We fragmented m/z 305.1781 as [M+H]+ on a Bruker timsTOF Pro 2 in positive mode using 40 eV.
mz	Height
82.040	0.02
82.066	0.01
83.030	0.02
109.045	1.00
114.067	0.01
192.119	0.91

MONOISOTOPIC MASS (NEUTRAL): 304.1699
Possible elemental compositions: C18H25ClN2 (+0.6 ppm), C8H23ClF2N8 (+2.0 ppm), C16H21FN4O (+2.9 ppm), C17H30Cl2 (-5.4 ppm), C11H21F5N4 (+7.2 ppm); 17 CHNOPSFCl formulas within 10 ppm
Formula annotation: C16H21FN4O
Diagnostic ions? 109.045 = fluorobenzyl
Candidate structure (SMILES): N1(Cc2ccccc2F)CCCCC1c1nc(COC)n[nH]1
